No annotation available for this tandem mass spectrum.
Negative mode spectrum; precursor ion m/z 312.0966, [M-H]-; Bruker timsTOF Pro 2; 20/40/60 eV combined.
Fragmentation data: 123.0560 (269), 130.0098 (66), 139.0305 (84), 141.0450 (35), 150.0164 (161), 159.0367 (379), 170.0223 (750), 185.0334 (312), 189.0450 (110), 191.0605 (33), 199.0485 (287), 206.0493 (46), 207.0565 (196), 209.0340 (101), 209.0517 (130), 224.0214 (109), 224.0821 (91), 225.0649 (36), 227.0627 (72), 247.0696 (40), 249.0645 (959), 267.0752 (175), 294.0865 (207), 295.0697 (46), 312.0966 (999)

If [M-H]- is correct, the neutral compound is 312.0966 + 1.0073 = 313.1039 Da.
formula_candidates=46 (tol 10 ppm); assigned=C14H14F3N3O2; error=+0.2 ppm; rdbe=8
Product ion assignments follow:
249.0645 C13H8F3N2-, loss of CH5NO2
199.0485 C9H6F3N2-, loss of C5H7NO2
185.0334 C8H4F3N2-, loss of C6H9NO2
170.0223 C8H3F3N-, loss of C6H10N2O2
159.0367 C9H4FN2-, loss of C5H9F2NO2
Each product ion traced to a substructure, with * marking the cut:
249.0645 *C1(*)CCCN(c2cc(C#N)ccc2C(F)(F)F)C1
185.0334 *N(*)c1cc(C#N)ccc1C(F)(F)F
170.0223 *c1cc(C#N)ccc1C(F)(F)F
The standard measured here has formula C14H14F3N3O2 and structure N#Cc1ccc(C(F)(F)F)c(N2CCCC(O)(C(N)=O)C2)c1.
